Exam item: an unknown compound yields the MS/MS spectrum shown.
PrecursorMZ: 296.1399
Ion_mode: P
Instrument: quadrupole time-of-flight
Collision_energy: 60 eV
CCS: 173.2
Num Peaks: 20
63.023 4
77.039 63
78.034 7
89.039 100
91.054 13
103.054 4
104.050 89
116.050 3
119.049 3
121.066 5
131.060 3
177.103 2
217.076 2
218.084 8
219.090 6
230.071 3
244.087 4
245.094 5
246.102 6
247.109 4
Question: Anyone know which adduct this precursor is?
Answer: [M+H]+
Question: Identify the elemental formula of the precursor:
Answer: C17H18N3O2+
Question: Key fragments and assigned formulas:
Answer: 104.050 C7H6N+, 89.039 C7H5+, 77.039 C6H5+
Question: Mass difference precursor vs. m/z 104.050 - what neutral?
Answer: C10H12N2O2
Question: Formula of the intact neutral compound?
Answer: C17H17N3O2
Question: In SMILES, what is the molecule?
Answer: COCc1cccc(C(=O)Nc2ccc(C)c3cn[nH]c23)c1
